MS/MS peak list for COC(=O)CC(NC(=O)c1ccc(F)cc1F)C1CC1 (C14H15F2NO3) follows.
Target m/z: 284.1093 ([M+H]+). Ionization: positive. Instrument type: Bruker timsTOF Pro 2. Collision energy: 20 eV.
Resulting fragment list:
Dominant, 30-100% | 85.0649 [C5H9O+] 127.0758 [C7H11O2+] 158.0417 [C7H6F2NO+] 284.1102 [C14H16F2NO3+] 210.0730 [C11H10F2NO+] 141.0152 [C7H3F2O+]
Intermediate, 5-30% | 95.0495 [C6H7O+] 252.0831 [C13H12F2NO2+]
